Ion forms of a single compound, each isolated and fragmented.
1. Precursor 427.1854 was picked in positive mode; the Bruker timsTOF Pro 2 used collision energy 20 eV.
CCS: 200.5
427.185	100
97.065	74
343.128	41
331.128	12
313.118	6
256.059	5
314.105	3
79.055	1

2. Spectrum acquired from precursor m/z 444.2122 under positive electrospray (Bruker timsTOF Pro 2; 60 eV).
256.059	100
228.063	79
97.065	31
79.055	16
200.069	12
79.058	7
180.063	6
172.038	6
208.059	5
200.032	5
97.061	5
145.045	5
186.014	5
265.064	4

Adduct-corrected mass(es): 426.1781 from 427.1854 as [M+H]+, 426.1784 from 444.2122 as [M+NH4]+.
formula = C21H25F3N2O4
fragments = from the [M+H]+ precursor, 343.128 C16H18F3N2O3+, 331.128 C15H18F3N2O3+, 313.118 C17H17N2O4+, 256.059 C12H9F3NO2+, 97.065 C6H9O+
smiles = CC1CN(C(=O)c2cc(N3CCCC3=O)cc(C(F)(F)F)c2)CC2(CCCOC2)O1
